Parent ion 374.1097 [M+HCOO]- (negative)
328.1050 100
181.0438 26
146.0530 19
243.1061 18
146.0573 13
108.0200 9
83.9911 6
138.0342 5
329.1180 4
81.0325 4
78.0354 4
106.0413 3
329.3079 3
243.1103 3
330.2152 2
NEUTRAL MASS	329.1122
CANDIDATE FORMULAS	C13H17F2N5OS (-2.1 ppm), C7H16F5N5O4 (-2.3 ppm), C8H12F5N9 (-6.3 ppm), C16H11N9 (-6.8 ppm); 54 CHNOPSFCl formulas within 10 ppm
FORMULA	C13H17F2N5OS
NAME	3-[1-(2,2-difluoroethyl)-1H-pyrazol-4-yl]-1-[2-(1,3-thiazol-2-yl)butan-2-yl]urea
SMILES	N(C(=O)Nc1cnn(CC(F)F)c1)C(C)(CC)c1nccs1
INSTRUMENT	Bruker timsTOF Pro 2
COLLISION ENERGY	20/40/60 eV combined
CCS	186.7
